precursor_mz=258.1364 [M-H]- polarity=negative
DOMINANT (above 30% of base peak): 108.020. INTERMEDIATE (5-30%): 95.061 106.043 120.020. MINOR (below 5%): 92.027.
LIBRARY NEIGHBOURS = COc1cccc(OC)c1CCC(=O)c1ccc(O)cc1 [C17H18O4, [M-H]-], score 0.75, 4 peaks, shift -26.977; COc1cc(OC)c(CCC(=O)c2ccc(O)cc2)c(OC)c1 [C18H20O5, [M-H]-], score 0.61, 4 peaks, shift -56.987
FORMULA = C13H17N5O
FRAGMENTS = 120.020 C5H2N3O-; 108.020 C4H2N3O-; 95.061 C5H7N2-; 92.027 C4H2N3-
SMILES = C(=O)(Nc1ccnn1CC1CC1)c1cc(C)nn1C
INSTRUMENT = Bruker timsTOF Pro 2
COLLISION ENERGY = 60 eV
CCS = 163.9
